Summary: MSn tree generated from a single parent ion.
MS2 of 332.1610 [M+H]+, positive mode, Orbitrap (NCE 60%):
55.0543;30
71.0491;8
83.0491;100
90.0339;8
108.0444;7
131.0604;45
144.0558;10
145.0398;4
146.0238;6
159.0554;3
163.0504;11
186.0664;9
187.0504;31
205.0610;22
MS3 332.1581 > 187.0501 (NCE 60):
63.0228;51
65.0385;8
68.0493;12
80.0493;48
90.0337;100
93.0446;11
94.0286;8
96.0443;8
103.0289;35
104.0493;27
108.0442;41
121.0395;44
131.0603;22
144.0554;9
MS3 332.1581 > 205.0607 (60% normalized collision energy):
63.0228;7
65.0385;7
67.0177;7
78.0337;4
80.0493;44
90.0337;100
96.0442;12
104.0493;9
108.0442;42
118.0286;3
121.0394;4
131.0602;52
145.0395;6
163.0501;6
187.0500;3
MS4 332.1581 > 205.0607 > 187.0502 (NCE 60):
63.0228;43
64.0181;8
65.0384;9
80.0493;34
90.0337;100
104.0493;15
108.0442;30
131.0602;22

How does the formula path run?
C17H22N3O4+ -(C7H15NO2)-> C10H7N2O2+
Question: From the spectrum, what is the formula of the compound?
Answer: C17H21N3O4
Question: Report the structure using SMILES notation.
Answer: CCOC1COCCC1NC(=O)c1cccn2c(=O)cc(C)nc12
